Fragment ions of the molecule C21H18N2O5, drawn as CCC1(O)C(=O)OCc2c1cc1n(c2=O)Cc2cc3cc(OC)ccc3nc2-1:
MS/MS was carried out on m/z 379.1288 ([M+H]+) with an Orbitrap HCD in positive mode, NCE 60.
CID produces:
335.139|62 C20H19N2O3+,292.120|44 C18H16N2O2+,279.112|90 C17H15N2O2+,278.105|54 C17H14N2O2+,251.117|46 C16H15N2O+,250.109|100,249.102|65 C16H13N2O+,198.078|60
